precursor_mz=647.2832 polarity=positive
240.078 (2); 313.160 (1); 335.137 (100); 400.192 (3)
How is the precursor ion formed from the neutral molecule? [2M+Na]+. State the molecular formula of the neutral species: C18H20N2O3. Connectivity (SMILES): Cc1ccc(Oc2ccc(NC(=O)C3(CO)CCC3)cn2)cc1. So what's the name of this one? 1-(hydroxymethyl)-N-[6-(4-methylphenoxy)pyridin-3-yl]cyclobutane-1-carboxamide. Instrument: Bruker timsTOF Pro 2. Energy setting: 20/40/60 eV combined. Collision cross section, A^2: 253.5.
